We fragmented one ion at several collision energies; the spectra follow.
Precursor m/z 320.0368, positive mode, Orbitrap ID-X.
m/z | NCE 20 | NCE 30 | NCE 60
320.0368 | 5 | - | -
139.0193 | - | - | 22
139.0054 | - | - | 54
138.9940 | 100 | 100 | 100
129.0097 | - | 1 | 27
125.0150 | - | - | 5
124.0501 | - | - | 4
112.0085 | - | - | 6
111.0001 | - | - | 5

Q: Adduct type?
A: [M+H]+
Q: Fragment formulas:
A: 138.9940 C7H4ClO+
Q: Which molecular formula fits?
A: C13H10ClN5OS
Q: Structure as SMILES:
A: Cn1nnc2c(SCC(=O)c3ccc(Cl)cc3)ncnc21
